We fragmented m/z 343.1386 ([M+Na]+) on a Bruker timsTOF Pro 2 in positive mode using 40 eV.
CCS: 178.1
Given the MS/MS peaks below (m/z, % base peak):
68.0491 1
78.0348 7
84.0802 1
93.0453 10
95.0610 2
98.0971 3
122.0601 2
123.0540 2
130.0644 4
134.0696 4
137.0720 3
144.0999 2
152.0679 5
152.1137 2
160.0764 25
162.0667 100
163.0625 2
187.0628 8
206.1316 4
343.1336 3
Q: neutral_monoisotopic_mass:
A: 320.1485
Q: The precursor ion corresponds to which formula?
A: C15H20N4NaO4+
Q: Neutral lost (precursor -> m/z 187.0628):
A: C6H13NaO3
Q: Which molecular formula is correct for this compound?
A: C15H20N4O4
Q: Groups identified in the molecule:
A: ester, amide, pyridine
Q: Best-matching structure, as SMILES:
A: CCC(C)C(=O)NCC(=O)OCCn1nc2ccccn2c1=O
Q: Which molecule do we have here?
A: 2-{3-oxo-2H,3H-[1,2,4]triazolo[4,3-a]pyridin-2-yl}ethyl 2-(2-methylbutanamido)acetate
